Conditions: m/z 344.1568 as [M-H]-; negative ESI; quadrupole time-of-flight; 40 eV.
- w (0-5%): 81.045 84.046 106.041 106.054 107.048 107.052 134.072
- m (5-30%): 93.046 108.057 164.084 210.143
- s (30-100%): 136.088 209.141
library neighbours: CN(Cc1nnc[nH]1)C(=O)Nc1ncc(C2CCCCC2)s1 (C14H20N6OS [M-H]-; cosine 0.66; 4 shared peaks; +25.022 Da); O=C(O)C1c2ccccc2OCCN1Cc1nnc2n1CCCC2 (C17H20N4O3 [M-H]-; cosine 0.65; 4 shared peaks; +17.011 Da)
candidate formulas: C16H28ClN3OS (-0.2 ppm), C11H23ClF3N7 (-4.3 ppm), C17H23N5OS (+5.1 ppm), C12H28ClN3O6 (-7.5 ppm); 46 CHNOPSFCl formulas within 10 ppm
formula: C17H23N5OS
smiles: CN(C)C(=O)CN1CCC(Nc2nc(-c3ccccc3)ns2)CC1
